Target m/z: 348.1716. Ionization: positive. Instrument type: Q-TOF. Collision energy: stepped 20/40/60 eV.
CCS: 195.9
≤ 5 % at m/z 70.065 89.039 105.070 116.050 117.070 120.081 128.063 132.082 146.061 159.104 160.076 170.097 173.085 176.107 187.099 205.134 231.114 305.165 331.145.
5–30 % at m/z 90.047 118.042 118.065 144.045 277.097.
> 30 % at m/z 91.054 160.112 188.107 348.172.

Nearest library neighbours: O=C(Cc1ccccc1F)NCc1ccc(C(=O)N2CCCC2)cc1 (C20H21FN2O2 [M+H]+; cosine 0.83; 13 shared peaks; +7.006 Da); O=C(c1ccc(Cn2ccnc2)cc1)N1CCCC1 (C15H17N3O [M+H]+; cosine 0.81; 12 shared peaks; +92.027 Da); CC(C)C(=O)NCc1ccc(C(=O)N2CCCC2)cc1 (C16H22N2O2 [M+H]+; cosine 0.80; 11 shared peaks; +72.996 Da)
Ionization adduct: [M+H]+
Mass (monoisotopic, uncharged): 347.1634
Formulas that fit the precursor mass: C21H21N3O2 (+2.7 ppm), C13H25N5O4S (+4.6 ppm), C9H27FN7O2PS (-7.3 ppm); 51 CHNOPSFCl formulas within 10 ppm
Best-fit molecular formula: C21H21N3O2
Annotate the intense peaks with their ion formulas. 277.097 C17H13N2O2+; 188.107 C12H14NO+; 160.112 C11H14N+; 159.104 C11H13N+; 144.045 C9H6NO+; 118.065 C8H8N+; 91.054 C7H7+; 90.047 C7H6+
Which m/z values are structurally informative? 91.054 = benzyl/tropylium, 70.065 = pyrrolinium (proline/pyrrolidine immonium)
Canonical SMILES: O=C(NCc1ccc(C(=O)N2CCCC2)cc1)c1c[nH]c2ccccc12
